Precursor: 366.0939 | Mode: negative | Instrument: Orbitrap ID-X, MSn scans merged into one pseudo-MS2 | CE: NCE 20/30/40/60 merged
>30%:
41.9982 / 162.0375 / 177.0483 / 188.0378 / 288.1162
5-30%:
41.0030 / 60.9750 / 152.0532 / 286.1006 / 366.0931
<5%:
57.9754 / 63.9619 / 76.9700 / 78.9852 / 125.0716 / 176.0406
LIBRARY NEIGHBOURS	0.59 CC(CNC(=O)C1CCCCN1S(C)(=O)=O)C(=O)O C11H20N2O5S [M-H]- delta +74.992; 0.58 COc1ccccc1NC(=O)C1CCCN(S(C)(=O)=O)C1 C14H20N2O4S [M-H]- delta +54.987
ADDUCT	[M-H]-
CANDIDATE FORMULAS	C16H18FN3O4S (+2.6 ppm), C16H21N3O3S2 (-3.4 ppm), C8H14F5N7O4 (-4.3 ppm), C11H25Cl2FN3O3P (+4.7 ppm); 60 CHNOPSFCl formulas within 5 ppm
FORMULA	C16H21N3O3S2
FRAGMENTS	288.1162 C15H18N3OS-, 188.0378 C7H10NO3S-, 177.0483 C9H9N2S-, 162.0375 C9H8NS-, 41.9982 CNO-
SMILES	c1(C)cc(C)cc2nc(NC(=O)C3CCCCN3S(C)(=O)=O)sc12
